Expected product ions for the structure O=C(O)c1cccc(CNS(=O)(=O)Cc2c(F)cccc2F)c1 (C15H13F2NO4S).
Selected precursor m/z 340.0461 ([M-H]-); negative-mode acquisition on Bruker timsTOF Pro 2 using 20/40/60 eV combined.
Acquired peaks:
212.0878; 100 | 272.0734; 51 | 256.0786; 47 | 186.0034; 37 "C7H5FNO2S-" | 320.0406; 35 "C15H11FNO4S-" | 138.0357; 28 | 110.0413; 17 | 340.0468; 15 "C15H12F2NO4S-" | 127.0362; 14 "C7H5F2-" | 184.9952; 12 "C7H4FNO2S-" | 228.0831; 8 | 134.0408; 6 | 102.0350; 4 "C7H4N-" | 232.0943; 3 | 148.0399; 3 "C8H6NO2-" | 151.0093; 2 "C7H5NOS-"
Collision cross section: 168.6
